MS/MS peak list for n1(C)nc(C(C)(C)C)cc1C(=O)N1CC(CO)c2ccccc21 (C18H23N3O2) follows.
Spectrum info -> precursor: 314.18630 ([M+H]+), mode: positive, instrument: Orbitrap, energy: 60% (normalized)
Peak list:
>30%:
57.06961	109.03924	165.10196
5-30%:
118.06475	130.06478	132.04409	146.05954	155.08109
